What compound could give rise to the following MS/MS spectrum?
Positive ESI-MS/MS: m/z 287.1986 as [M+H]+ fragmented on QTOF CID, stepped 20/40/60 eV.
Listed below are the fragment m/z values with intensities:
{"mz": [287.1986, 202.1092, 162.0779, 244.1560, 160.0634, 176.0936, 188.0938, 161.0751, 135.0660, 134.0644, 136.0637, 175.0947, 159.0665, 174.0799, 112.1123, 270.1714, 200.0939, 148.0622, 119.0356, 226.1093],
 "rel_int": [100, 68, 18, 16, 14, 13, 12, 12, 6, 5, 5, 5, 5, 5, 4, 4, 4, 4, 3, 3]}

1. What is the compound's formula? C15H22N6
2. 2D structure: CCCC1CN(c2ncnc3c2ncn3C2CC2)CCN1
3. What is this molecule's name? 9-cyclopropyl-6-(3-propylpiperazin-1-yl)-9H-purine
